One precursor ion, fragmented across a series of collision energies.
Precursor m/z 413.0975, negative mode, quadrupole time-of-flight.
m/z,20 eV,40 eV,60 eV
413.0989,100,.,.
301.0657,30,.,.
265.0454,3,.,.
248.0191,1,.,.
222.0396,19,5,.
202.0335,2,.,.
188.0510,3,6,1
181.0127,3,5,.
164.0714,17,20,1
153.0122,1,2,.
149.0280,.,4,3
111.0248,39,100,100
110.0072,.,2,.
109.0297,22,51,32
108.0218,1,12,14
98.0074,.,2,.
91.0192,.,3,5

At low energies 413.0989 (C21H18FN2O4S-) dominates the spectrum; 111.0248 (C6H4FO-) does so at high energies.
Adduct	[M-H]-
Formula	C21H19FN2O4S
Smiles	O=C(Cc1csc(COc2ccc(F)cc2)n1)NCC1COc2ccccc2O1
